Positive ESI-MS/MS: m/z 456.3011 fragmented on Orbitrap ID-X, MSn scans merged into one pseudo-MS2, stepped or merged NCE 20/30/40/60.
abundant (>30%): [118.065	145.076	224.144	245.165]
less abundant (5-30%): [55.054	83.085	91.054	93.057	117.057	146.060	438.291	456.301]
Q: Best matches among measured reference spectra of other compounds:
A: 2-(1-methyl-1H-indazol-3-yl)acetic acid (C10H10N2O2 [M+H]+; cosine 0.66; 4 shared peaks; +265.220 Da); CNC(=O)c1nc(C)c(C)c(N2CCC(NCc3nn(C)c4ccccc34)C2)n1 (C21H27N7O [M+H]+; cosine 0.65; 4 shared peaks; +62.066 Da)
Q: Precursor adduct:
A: [M+H]+
Q: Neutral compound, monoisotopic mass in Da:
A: 455.2937
Q: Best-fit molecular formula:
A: C30H37N3O
Q: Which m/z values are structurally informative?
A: 91.054 = benzyl/tropylium
Q: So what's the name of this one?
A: (1R,2R)-2-PCCA
Q: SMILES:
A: CCCc1ccc(-c2ccc(N(CC(N)C(C)CC)C(=O)C3CC3c3ccccn3)cc2)cc1
